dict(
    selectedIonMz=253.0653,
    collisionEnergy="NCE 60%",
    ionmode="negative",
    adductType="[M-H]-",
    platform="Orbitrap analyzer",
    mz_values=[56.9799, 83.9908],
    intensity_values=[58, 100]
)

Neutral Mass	254.0725
Fragments	83.9908 C3H2NS-
Formula	C11H14N2O3S
Rdbe	6
Smiles	C1CCCC(CC(=O)O)N1C(=O)c1cncs1
